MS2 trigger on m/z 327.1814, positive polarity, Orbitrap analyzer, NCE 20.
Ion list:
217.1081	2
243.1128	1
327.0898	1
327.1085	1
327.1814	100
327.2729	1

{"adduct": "[M+H]+", "neutral_mass": "326.1743", "formula": "C18H22N4O2", "precursor_ion": "C18H23N4O2+", "name": "2-CYCLOPENTYL-1-{3-[3-(PYRIDIN-4-YL)-1,2,4-OXADIAZOL-5-YL]PYRROLIDIN-1-YL}ETHAN-1-ONE", "smiles": "O=C(CC1CCCC1)N1CCC(c2nc(-c3ccncc3)no2)C1"}
